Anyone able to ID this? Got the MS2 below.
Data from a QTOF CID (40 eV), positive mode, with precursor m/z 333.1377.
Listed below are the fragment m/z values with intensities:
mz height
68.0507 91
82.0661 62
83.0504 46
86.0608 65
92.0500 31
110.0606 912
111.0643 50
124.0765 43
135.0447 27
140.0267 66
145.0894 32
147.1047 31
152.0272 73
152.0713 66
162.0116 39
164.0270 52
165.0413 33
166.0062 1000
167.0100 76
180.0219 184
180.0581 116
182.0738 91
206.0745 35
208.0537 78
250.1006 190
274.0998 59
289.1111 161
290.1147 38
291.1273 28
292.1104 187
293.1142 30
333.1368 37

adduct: [M+H]+
formula: C18H21ClN2O2
smiles: Cc1noc(C)c1CCC(=O)N1CCCCc2cc(Cl)ccc21
